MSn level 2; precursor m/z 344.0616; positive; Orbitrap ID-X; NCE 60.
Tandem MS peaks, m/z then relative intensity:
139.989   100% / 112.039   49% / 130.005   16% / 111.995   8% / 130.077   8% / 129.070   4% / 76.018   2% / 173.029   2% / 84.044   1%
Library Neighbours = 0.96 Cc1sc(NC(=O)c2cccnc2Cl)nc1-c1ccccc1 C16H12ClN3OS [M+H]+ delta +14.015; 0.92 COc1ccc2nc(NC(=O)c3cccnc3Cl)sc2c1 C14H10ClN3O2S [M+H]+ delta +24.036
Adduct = [M+H]+
Formula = C17H14ClN3OS
Fragments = 139.989 C6H3ClNO+; 111.995 C5H3ClN+
Groups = amide; benzene ring; pyridine; thiazole; aryl chloride
Smiles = Cc1ccc(-c2csc(NC(=O)c3cccnc3Cl)n2)c(C)c1
Name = 2-chloro-N-[4-(2,4-dimethylphenyl)-1,3-thiazol-2-yl]pyridine-3-carboxamide
